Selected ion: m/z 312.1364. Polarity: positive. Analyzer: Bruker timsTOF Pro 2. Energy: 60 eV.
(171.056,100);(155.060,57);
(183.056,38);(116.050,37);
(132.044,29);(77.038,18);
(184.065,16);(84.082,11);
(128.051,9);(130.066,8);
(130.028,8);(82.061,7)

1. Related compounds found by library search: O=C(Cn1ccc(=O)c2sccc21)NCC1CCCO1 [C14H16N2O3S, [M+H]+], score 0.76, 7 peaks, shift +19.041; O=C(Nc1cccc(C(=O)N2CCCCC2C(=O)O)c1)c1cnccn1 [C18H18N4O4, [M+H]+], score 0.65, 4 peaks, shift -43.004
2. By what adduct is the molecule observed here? [M+H]+
3. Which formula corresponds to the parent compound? C17H17N3O3
4. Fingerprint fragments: 77.038 = phenyl
5. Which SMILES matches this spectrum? N#Cc1cn(CC(=O)NCC2CCCO2)c2ccccc2c1=O
